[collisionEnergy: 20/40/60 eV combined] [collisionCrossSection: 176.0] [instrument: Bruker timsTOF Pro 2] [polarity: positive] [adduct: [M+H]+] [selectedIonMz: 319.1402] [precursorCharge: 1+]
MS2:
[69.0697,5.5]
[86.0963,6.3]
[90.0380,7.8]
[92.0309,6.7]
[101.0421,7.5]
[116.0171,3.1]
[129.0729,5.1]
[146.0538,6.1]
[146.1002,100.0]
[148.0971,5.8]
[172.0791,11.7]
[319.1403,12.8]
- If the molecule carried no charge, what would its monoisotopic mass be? 318.1326
- Which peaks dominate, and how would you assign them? 172.0791 C8H14NOS+; 146.1002 C7H16NS+; 90.0380 C3H8NS+
- Suggest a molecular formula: C13H20F2N4OS
- rdbe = 5
- Enter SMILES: CC(C)C1CN(C(=O)Nc2cnn(CC(F)F)c2)CCS1
